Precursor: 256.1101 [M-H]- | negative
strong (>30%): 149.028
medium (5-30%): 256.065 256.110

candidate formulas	C11H16FN3O3 (-0.8 ppm), C6H17ClFN7O (+2.6 ppm), C14H15N3O2 (+3.7 ppm); 8 CHNOPSFCl formulas within 5 ppm
formula	C14H15N3O2
instrument	Orbitrap ID-X
collision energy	20% (normalized)
